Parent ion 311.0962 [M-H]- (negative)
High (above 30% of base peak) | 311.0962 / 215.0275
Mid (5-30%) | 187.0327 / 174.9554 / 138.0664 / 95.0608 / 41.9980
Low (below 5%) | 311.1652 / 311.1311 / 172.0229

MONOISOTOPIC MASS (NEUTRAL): 312.1045. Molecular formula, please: C16H16N4OS. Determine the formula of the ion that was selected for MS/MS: C16H15N4OS-. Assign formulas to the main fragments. 215.0275 C11H7N2OS-; 187.0327 C10H7N2S-; 138.0664 C6H8N3O-. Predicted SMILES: O=C(NCc1cccnc1-c1ccsc1)c1cc(C)nn1C. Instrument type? Orbitrap ID-X. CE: 20% (normalized).
